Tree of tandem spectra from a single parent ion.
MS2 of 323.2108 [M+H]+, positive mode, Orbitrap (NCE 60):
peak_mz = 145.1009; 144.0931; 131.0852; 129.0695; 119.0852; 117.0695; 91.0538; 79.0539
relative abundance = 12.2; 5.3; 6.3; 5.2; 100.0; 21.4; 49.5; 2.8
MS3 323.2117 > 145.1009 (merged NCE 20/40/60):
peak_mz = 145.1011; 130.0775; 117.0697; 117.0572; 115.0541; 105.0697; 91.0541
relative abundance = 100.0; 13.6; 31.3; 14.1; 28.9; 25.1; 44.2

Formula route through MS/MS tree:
C21H27N2O+ -(C10H14N2O)-> C11H13+
formula: C21H26N2O
smiles: CCc1ccc(CC(C)(C)C=NNC(=O)Cc2ccccc2)cc1
